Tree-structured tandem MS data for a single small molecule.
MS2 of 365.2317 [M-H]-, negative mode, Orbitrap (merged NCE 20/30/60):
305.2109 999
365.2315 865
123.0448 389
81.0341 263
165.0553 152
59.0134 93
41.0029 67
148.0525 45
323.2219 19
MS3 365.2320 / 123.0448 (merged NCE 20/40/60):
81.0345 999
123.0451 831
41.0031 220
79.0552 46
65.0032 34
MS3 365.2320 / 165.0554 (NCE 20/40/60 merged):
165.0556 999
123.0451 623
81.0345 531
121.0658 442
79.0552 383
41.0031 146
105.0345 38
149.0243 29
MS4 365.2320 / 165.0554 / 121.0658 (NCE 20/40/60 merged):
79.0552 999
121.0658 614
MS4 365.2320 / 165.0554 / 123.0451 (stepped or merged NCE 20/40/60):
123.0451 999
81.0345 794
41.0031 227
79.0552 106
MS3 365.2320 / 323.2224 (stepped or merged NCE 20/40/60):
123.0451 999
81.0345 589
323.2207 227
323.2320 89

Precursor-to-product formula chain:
C21H33O5-, minus C14H26O3 gives C7H7O2-
C21H33O5-, minus C12H24O2 gives C9H9O3-, minus CO2 gives C8H9O-
C21H33O5-, minus C12H24O2 gives C9H9O3-, minus C2H2O gives C7H7O2-
C21H33O5-, minus C2H2O gives C19H31O4-
1. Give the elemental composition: C21H34O5
2. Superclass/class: Fatty alcohols
3. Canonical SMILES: CC(=O)OC(CCCCCCCCCC(C)O)Cc1cc(O)cc(O)c1
